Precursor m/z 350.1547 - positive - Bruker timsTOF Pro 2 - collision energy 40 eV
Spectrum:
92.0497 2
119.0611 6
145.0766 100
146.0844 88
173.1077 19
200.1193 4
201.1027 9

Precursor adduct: [M+H]+. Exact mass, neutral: 349.1460. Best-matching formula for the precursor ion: C17H24N3O3S+. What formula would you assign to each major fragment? 146.0844 C9H10N2+, 145.0766 C9H9N2+, 119.0611 C7H7N2+. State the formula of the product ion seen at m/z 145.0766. C9H9N2+. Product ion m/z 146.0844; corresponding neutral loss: C8H14NO3S. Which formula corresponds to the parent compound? C17H23N3O3S. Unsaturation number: 8. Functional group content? amide; sulfone; pyridine; imidazole. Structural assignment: Cc1cccn2cc(CS(=O)(=O)C(C)C(=O)NC3CCCC3)nc12. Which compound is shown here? N-cyclopentyl-2-({8-methylimidazo[1,2-a]pyridin-2-yl}methanesulfonyl)propanamide.
